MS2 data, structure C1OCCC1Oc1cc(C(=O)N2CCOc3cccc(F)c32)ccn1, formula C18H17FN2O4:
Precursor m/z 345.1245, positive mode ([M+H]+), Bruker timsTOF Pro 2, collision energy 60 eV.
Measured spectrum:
66.0345 5
67.0184 2 C4H3O+
71.0497 2 C4H7O+
77.0268 12
94.0293 28
95.0371 100 C5H5NO+
122.0242 16 C6H4NO2+
138.0356 17 C7H5FNO+
152.0510 11 C8H7FNO+
153.0588 14 C8H8FNO+
Collision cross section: 177.2
